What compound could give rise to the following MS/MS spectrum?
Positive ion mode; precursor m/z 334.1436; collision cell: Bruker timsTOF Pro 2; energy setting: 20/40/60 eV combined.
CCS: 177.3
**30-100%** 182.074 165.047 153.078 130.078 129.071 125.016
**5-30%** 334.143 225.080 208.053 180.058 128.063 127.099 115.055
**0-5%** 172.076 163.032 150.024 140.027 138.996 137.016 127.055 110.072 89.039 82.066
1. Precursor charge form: [M+H]+
2. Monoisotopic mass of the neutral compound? 333.1356
3. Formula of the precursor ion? C16H21ClN5O+
4. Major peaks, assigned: 182.074 C10H13ClN+; 165.047 C10H10Cl+; 153.078 C6H9N4O+; 130.078 C10H10+; 129.071 C10H9+
5. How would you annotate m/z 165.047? C10H10Cl+
6. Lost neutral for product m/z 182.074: C6H8N4O
7. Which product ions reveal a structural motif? 125.016 = chlorobenzyl
8. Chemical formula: C16H20ClN5O
9. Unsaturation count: 9
10. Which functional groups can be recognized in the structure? urea, benzene ring, pyrrolidine, aryl chloride
11. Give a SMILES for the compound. CCn1cc(CNC(=O)N2CCCC2c2ccccc2Cl)nn1
